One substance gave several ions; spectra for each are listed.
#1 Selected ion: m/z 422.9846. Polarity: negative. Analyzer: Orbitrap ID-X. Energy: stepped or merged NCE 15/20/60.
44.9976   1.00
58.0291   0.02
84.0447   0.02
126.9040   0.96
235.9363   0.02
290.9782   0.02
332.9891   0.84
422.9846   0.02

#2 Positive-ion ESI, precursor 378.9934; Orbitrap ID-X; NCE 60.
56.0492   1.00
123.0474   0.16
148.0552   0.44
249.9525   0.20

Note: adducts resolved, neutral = 377.9864 from 422.9846 as [M+HCOO]-, 377.9861 from 378.9934 as [M+H]+.
Chemical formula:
C12H12FIN2O3
Can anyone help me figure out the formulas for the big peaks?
from the [M+H]+ precursor, 249.9525 C7H6FIN+, 148.0552 C9H7FN+, 123.0474 C7H6FN+, 56.0492 C3H6N+
Deduced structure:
CC(=O)NCC1CN(c2ccc(I)c(F)c2)C(=O)O1
